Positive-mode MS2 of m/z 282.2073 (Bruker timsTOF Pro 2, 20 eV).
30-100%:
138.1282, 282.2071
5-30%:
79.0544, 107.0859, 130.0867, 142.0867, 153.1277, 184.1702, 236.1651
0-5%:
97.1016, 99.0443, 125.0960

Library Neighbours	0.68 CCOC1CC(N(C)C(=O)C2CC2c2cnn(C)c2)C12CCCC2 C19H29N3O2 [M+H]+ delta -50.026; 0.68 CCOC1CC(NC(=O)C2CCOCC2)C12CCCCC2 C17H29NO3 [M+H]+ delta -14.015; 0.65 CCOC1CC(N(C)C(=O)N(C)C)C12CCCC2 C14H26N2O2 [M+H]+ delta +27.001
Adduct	[M+H]+
Neutral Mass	281.1991
Candidate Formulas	C16H27NO3 (+3.3 ppm), C14H29F2NS (+4.1 ppm), C14H24FN5 (-5.5 ppm), C11H28ClN5O (+6.3 ppm), C10H28N5O2P (+7.0 ppm); 9 CHNOPSFCl formulas within 10 ppm
Formula	C16H27NO3
Neutral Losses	C2H6O (ethanol) to 236.1651
Smiles	CCOC1CC(N(C)C(=O)C2CCOC2)C12CCCC2
